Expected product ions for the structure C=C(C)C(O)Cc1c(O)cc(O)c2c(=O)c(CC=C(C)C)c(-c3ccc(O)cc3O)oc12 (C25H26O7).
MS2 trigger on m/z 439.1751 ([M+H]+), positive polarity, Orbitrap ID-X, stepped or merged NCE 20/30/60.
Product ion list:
- BIG PEAKS (> 30 %): 365.1020,439.1754
- MID-SIZE PEAKS (5–30 %): 241.0496,253.0497,295.0969,311.0554,421.1648
- SMALL PEAKS (≤ 5 %): 145.0284,173.0235,267.0652,283.0604,323.0547,332.0680,335.0550,367.1177,383.1130
